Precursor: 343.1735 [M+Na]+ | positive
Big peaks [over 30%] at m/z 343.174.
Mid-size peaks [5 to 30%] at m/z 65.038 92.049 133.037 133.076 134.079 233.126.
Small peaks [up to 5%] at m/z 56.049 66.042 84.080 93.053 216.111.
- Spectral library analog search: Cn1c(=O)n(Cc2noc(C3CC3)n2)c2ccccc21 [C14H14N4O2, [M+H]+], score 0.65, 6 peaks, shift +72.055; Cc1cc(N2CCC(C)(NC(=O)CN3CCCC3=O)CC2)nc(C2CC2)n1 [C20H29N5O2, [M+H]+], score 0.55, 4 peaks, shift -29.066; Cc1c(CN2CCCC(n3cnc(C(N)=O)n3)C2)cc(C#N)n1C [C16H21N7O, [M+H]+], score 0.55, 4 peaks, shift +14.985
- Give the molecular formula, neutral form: C16H24N4O3
- Which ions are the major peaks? 233.126 C11H18N2NaO2+; 133.076 C8H9N2+; 133.037 C5H6N2NaO+; 92.049 C6H6N+; 65.038 C5H5+
- Key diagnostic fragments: 84.080 = tetrahydropyridinium (piperidine type)
- Canonical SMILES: Cc1cnc(OC2CCN(C(=O)NCC3CCCO3)CC2)nc1
- Which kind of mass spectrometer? Orbitrap ID-X, MSn scans merged into one pseudo-MS2
- CE: merged NCE 20/40/45/60
